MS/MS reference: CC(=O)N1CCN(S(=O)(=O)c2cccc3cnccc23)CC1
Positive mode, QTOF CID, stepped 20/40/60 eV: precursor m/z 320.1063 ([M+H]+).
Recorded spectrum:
[83.062, 2] (C4H7N2+)
[85.076, 21] (C4H9N2+)
[102.047, 7]
[118.065, 3]
[128.051, 11] (C9H6N+)
[129.058, 62] (C9H7N+)
[145.054, 5]
[146.060, 14]
[194.027, 8] (C9H8NO2S+)
[278.097, 63] (C13H16N3O2S+)
[320.107, 100] (C15H18N3O3S+)
CCS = 166.8
